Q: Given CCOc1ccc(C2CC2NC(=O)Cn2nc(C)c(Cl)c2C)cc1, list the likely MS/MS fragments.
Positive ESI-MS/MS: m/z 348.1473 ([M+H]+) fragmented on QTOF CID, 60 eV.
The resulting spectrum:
strong (>30%): 105.0704 107.0496 143.0375 77.0392 133.0634 79.0548 103.0548
medium (5-30%): 115.0548 116.0267 80.0514 102.0109 81.0578
Collision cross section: 187.2
